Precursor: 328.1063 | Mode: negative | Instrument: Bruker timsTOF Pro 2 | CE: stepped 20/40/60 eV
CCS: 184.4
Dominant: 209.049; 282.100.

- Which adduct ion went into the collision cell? [M+HCOO]-
- What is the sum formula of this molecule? C13H18ClN3O2
- Exercise: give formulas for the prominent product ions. 282.100 C13H17ClN3O2-; 209.049 C10H10ClN2O-
- Which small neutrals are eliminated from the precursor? CH2O2 (formic acid from the adduct) to 282.100
- Output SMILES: CNC(=O)CC1(O)CCCN(c2ccncc2Cl)C1
